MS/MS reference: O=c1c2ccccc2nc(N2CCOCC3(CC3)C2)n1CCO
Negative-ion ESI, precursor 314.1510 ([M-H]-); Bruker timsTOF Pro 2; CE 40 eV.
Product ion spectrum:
LARGE (over 30%) | 161.0357 314.1519 174.0437
MEDIUM (5 to 30%) | 145.0394 160.0266 230.0951 118.0320
Ion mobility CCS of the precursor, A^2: 174.0
